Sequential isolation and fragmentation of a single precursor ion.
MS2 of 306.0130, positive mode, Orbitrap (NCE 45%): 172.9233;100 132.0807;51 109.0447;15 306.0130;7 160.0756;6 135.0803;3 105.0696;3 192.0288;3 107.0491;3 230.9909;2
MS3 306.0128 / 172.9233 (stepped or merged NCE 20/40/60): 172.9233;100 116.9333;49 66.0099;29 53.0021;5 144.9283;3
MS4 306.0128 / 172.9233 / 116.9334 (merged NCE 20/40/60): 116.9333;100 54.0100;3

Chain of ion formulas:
C14H13BrNO2+, minus C9H11N gives C5H2BrO2+, minus C2O2 gives C3H2Br+
1. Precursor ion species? [M+H]+
2. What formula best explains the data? C14H12BrNO2
3. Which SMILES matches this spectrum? O=C(Nc1ccc2c(c1)CCC2)c1ccc(Br)o1
